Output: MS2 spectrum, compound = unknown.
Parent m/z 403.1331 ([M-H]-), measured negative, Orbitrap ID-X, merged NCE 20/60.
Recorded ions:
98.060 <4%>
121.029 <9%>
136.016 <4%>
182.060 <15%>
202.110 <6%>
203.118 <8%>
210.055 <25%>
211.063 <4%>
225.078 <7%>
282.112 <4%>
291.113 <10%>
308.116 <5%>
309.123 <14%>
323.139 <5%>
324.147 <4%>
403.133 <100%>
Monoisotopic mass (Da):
404.1406
What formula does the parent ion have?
C20H23N2O5S-
Assigned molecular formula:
C20H24N2O5S
Note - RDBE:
10
Putative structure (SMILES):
COc1ccc(S(=O)(=O)Nc2ccc(C)c(N3CCCCC3=O)c2)c(OC)c1
